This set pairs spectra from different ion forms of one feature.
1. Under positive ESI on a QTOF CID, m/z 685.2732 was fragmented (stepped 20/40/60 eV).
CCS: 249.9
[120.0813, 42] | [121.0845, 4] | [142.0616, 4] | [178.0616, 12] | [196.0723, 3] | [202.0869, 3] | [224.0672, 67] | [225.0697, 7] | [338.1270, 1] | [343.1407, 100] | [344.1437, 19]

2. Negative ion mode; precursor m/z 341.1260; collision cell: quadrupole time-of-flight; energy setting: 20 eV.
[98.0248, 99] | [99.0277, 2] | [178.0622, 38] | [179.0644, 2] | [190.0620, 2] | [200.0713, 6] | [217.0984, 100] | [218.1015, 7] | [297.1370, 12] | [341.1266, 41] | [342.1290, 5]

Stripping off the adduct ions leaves 342.1330 from 685.2732 as [2M+H]+; 342.1333 from 341.1260 as [M-H]-.
Neutral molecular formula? C17H18N4O4. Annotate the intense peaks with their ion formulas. from the [2M+H]+ precursor, 343.1407 C17H19N4O4+, 224.0672 C9H10N3O4+, 178.0616 C8H8N3O2+, 142.0616 C5H8N3O2+, 120.0813 C8H10N+. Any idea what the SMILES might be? Cc1ccc(N2CC(C(=O)Nc3ccn(CC(=O)O)n3)CC2=O)cc1.
